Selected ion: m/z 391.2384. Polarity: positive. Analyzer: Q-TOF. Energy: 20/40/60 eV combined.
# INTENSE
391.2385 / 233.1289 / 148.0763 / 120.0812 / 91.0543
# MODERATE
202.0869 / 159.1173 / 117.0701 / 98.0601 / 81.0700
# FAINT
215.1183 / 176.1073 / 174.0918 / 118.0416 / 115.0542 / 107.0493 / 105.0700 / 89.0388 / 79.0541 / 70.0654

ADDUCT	[M+H]+
FORMULA	C25H30N2O2
GROUPS	amide; lactam; benzene ring
SMILES	CN(C(=O)c1ccc(CN2CCCC2=O)cc1)C1CCCCC1c1ccccc1
